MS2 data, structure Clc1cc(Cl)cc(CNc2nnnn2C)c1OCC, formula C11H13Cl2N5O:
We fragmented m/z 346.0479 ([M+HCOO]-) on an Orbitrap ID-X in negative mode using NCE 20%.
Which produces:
# Big peaks [over 30%]
272.0104 [C9H8Cl2N5O-]	300.0417 [C11H12Cl2N5O-]
# Mid-size peaks [5 to 30%]
42.0093	228.9933
# Small peaks [up to 5%]
44.9977
